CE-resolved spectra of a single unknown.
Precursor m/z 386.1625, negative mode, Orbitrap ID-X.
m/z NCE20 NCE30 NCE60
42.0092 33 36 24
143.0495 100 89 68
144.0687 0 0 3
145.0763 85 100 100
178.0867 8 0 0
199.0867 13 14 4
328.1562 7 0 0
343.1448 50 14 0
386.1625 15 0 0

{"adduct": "[M-H]-", "formula": "C22H21N5O2", "smiles": "Cc1ccc(-n2nnnc2CNC(=O)COc2ccc3ccccc3c2)cc1C"}
